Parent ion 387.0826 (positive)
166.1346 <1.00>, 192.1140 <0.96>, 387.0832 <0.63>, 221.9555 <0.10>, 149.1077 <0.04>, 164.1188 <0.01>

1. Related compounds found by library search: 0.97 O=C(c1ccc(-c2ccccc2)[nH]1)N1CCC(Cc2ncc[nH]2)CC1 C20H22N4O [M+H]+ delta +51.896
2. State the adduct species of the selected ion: [M+H]+
3. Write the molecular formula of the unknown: C18H19BrN4O
4. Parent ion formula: C18H20BrN4O+
5. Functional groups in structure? amide, benzene ring, indole, piperidine, pyrazole, aryl bromide
6. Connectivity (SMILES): Cc1cc(C2CCN(C(=O)c3cc4ccc(Br)cc4[nH]3)CC2)[nH]n1
7. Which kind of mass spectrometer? Bruker timsTOF Pro 2
8. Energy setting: 20 eV
9. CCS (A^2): 188.9
